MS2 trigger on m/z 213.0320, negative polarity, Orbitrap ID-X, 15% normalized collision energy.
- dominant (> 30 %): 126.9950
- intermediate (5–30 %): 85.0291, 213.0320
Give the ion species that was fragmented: [M-H]-. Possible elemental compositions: C8H13ClF2S (-0.8 ppm), C10H11ClO3 (-1.8 ppm), C5H12Cl2N4O (+2.1 ppm), C5H8F2N2O5 (-4.0 ppm), C9H3FN6 (-4.9 ppm); 8 CHNOPSFCl formulas within 5 ppm. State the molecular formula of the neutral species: C10H11ClO3. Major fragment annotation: 126.9950 C6H4ClO-, 85.0291 C4H5O2-. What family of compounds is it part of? Benzenoids > Benzene and substituted derivatives > Phenoxyacetic acid derivatives. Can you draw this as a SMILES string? CC(C)(Oc1ccc(Cl)cc1)C(=O)O. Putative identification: clofibric acid.
